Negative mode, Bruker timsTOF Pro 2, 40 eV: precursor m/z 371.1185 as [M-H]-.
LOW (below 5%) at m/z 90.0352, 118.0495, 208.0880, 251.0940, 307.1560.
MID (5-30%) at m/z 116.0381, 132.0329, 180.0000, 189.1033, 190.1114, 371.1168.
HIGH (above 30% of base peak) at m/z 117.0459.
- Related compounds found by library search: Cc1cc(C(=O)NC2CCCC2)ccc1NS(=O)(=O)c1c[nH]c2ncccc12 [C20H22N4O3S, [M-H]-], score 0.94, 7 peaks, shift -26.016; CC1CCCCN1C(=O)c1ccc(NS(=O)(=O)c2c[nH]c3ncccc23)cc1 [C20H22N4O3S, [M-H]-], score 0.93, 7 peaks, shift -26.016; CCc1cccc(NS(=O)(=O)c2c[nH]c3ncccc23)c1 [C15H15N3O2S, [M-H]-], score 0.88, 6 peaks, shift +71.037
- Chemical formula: C18H20N4O3S
- Formula, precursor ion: C18H19N4O3S-
- Annotate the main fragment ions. 190.1114 C11H14N2O-, 189.1033 C11H13N2O-, 180.0000 C7H4N2O2S-, 132.0329 C7H4N2O-, 117.0459 C7H5N2-, 116.0381 C7H4N2-, 90.0352 C6H4N-
- Putative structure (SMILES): n1cccc2c(S(=O)(=O)Nc3ccc(C(=O)NC(C)(C)C)cc3)c[nH]c12
